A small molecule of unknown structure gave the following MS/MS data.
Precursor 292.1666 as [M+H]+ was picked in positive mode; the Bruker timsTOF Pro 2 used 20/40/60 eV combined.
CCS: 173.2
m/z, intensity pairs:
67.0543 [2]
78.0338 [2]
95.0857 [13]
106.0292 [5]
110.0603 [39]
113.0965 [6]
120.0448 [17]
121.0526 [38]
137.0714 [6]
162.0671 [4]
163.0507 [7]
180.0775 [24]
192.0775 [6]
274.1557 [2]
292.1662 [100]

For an [M+H]+ ion, the uncharged species has mass 292.1666 - 1.0073 = 291.1593 Da.
Q: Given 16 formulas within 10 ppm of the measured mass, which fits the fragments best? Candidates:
C8H21N9OS +1.2 ppm, 80%
C15H21N3O3 +3.5 ppm, 100%
C9H22N7O2P +7.1 ppm, 66%
Looks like C15H21N3O3 is the answer: fragments fit, +3.5 ppm, RDBE 7.
Given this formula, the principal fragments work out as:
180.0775 C8H10N3O2+, loss of C7H12O
163.0507 C8H7N2O2+, loss of C7H15NO
113.0965 C7H13O+, loss of C8H9N3O2
110.0603 C6H8NO+, loss of C9H14N2O2
95.0857 C7H11+, loss of C8H11N3O3
For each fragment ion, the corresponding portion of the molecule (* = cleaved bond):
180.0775 *Nc1nnc(-c2cc(C)oc2C)o1
163.0507 *c1nnc(-c2cc(C)oc2C)o1
113.0965 *CC1(C)CCOCC1
110.0603 *NCC1(*)CCOCC1
Result: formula C15H21N3O3, SMILES Cc1cc(-c2nnc(NCC3(C)CCOCC3)o2)c(C)o1
